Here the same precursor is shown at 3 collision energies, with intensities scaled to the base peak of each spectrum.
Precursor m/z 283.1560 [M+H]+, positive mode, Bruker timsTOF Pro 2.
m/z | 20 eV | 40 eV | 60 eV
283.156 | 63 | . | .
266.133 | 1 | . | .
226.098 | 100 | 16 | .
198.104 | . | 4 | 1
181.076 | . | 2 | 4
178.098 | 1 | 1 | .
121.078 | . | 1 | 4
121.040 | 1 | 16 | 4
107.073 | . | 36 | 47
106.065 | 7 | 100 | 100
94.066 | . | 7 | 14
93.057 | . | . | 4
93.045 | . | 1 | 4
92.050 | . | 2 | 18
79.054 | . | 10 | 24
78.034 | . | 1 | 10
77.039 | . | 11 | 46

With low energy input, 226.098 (C13H12N3O+) is the prominent product ion; with high energy input, 106.065 (C7H8N+) is.
1. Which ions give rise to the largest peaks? 226.098 C13H12N3O+, 121.040 C6H5N2O+, 107.073 C7H9N+, 106.065 C7H8N+, 94.066 C6H8N+, 92.050 C6H6N+, 77.039 C6H5+
2. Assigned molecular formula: C16H18N4O
3. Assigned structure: C=CCNC(=O)c1ccc(NCc2ccc(C)nc2)nc1
4. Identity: 6-{[(6-methylpyridin-3-yl)methyl]amino}-N-(prop-2-en-1-yl)pyridine-3-carboxamide
